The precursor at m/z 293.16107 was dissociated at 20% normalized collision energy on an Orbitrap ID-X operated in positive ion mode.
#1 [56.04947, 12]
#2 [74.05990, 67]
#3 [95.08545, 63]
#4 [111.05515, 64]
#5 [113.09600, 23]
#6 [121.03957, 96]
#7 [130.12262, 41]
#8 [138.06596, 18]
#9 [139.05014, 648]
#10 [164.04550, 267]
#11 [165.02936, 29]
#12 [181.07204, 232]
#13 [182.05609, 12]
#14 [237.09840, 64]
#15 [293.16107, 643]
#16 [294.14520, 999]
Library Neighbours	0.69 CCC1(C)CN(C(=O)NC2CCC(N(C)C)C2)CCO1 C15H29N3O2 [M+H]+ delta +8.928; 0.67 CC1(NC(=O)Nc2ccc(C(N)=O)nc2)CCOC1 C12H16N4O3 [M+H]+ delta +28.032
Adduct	[M+H]+
Candidate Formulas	C14H20N4O3 (+0.9 ppm), C11H21FN4O4 (-3.0 ppm), C8H21N8O2P (+4.4 ppm); 7 CHNOPSFCl formulas within 5 ppm
Formula	C14H20N4O3
